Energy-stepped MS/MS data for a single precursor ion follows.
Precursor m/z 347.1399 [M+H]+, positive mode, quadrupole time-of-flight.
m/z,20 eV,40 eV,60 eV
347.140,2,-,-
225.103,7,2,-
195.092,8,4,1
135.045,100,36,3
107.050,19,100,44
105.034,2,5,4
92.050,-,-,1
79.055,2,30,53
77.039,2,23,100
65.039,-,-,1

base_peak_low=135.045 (C8H7O2+); base_peak_high=77.039 (C6H5+)
Question: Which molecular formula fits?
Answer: C21H18N2O3
Question: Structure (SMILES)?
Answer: O=C(Nc1ccccc1NC(=O)c1ccoc1C1CC1)c1ccccc1
